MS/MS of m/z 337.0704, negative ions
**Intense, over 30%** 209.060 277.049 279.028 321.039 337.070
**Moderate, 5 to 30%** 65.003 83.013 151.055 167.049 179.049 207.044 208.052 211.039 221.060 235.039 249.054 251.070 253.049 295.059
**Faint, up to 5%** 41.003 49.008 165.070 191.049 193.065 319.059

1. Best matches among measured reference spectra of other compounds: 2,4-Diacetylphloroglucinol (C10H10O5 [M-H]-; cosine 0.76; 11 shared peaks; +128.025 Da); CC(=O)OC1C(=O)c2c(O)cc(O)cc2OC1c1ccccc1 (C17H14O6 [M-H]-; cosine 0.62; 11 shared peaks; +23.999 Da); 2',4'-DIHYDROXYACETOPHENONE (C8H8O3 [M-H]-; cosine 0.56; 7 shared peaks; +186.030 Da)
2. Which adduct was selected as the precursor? [M-H]-
3. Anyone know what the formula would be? C19H14O6
4. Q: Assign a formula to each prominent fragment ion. 321.039 C18H9O6-, 295.059 C17H11O5-, 279.028 C16H7O5-, 277.049 C17H9O4-, 209.060 C14H9O2-
5. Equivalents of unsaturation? 13
6. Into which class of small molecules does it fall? Phenylpropanoids and polyketides > Neoflavonoids > Neoflavones
7. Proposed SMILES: CC(=O)c1c(O)c(C(C)=O)c2oc(=O)cc(-c3ccccc3)c2c1O
8. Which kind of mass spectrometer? Orbitrap ID-X, MSn scans merged into one pseudo-MS2
9. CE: NCE 20/40/45/60 merged
